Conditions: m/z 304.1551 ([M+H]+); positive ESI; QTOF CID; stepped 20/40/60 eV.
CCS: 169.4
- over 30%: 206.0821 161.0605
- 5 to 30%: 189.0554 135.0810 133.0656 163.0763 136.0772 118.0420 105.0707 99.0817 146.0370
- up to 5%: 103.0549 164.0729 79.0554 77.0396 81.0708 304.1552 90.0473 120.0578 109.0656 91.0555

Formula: C17H21NO4
Smiles: COc1ccc2c(CC(=O)NC3(C)CCOCC3)coc2c1
